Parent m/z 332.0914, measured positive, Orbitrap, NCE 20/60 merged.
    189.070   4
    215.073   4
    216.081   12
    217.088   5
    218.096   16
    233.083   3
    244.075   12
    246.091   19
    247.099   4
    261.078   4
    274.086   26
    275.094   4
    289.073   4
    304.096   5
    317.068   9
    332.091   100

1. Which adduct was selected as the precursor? [M]+
2. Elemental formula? C20H14NO4+
3. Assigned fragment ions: 274.086 C18H12NO2+, 246.091 C17H12NO+, 244.075 C17H10NO+
4. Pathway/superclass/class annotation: Alkaloids / Tyrosine alkaloids
5. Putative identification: Sanguinarine
6. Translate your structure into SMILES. C[n+]1cc2c3c(ccc2c2ccc4cc5c(cc4c21)OCO5)OCO3
7. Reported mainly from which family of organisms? Papaveraceae
